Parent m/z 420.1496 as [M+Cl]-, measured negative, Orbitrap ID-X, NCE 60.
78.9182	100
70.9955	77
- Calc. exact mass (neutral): 385.1802
- Which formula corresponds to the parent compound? C21H24FN3O3
